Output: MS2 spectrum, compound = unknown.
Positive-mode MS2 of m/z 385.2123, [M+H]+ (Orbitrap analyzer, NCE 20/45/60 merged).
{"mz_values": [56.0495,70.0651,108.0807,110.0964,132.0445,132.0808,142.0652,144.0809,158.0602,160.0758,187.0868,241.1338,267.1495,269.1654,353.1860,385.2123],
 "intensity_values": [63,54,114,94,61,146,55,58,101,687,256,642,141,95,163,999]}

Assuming [M+H]+, subtracting the adduct gives 385.2123 - 1.0073 = 384.2050 Da for the neutral.
Even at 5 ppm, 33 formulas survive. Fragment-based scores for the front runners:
C22H28N2O4 +0.3 ppm, 100%
C20H30F2N2OS +0.9 ppm, 68%
C16H29N6O3P +3.0 ppm, 76%
C15H25FN8O3 +4.3 ppm, 71%
Formula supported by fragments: C22H28N2O4, +0.3 ppm, RDBE 10.
Assign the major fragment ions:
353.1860 C21H25N2O3+, loss of methanol (CH4O)
269.1654 C17H21N2O+, loss of C5H8O3
267.1495 C17H19N2O+, loss of C5H10O3
241.1338 C15H17N2O+, loss of C7H12O3
187.0868 C11H11N2O+, loss of C11H18O3
160.0758 C10H10NO+, loss of C12H19NO3
158.0602 C10H8NO+, loss of C12H21NO3
132.0808 C9H10N+, loss of C13H19NO4
108.0807 C7H10N+, loss of C15H19NO4
Ontology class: Organoheterocyclic compounds > Indolizidines
Organism(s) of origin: Uncaria rhynchophylla, Uncaria tomentosa, among others
Best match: CCC1CN2CCC3(C(=O)Nc4ccccc43)C2CC1C(=COC)C(=O)OC [C22H28N2O4]
